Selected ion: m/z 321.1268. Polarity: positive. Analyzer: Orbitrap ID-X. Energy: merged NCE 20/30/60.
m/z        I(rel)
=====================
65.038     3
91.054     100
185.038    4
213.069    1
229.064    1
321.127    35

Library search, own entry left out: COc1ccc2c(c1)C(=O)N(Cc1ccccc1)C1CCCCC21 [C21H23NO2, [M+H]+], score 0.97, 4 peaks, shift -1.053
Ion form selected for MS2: [M+H]+
Which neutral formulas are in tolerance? C16H20N2O3S (+0.2 ppm), C14H22F2N2S2 (+0.9 ppm), C15H22ClFO4 (+1.4 ppm); 29 CHNOPSFCl formulas within 5 ppm
Composition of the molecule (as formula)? C16H20N2O3S
Which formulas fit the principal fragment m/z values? 185.038 C7H9N2O2S+, 91.054 C7H7+
Can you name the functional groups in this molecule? ester, benzene ring, thiazole
Structural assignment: CCOC(=O)c1sc(NCCOCc2ccccc2)nc1C
